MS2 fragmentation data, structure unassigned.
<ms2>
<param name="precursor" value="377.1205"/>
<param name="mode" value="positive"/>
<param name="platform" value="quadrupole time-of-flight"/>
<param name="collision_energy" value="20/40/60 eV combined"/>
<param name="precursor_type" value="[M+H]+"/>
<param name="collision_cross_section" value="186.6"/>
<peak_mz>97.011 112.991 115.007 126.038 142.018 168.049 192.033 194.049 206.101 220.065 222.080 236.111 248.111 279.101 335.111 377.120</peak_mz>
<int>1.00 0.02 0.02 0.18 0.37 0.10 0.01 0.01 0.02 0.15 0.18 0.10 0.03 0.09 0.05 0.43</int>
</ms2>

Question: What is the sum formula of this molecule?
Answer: C18H21ClN4OS
Question: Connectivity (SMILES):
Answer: c1(CN(C(C)=O)C2CC23CCN(c2ncc(Cl)cn2)CC3)ccsc1
Question: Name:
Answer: N-[6-(5-chloropyrimidin-2-yl)-6-azaspiro[2.5]octan-1-yl]-N-[(thiophen-3-yl)methyl]acetamide
